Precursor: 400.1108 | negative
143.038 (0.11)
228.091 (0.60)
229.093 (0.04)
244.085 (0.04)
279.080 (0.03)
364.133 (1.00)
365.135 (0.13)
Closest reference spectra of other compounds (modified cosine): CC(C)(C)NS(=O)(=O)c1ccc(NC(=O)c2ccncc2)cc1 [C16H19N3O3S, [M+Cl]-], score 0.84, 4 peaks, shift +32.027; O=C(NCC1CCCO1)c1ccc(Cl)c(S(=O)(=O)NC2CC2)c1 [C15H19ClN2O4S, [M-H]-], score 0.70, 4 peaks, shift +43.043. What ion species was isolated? [M+Cl]-. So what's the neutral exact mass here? 365.1409. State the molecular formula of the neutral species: C17H23N3O4S. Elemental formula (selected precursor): C17H23ClN3O4S-. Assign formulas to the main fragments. 364.133 C17H22N3O4S-. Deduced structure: CCN(CC)S(=O)(=O)c1ccc2nc(O)cc(C(=O)NC(C)C)c2c1. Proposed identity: 6-(diethylsulfamoyl)-2-hydroxy-N-(propan-2-yl)quinoline-4-carboxamide. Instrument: Bruker timsTOF Pro 2. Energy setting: stepped 20/40/60 eV. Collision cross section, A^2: 186.5.
